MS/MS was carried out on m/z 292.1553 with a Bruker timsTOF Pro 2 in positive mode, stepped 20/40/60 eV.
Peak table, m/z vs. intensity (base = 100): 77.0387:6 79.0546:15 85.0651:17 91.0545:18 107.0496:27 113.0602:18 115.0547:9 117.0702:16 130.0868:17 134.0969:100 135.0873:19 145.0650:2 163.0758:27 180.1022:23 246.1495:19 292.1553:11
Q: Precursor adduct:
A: [M+H]+
Q: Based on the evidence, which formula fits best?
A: C16H21NO4
Q: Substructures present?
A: carboxylic acid; amide; benzene ring
Q: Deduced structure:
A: CCC(NC(=O)C1CCCOC1)(C(=O)O)c1ccccc1
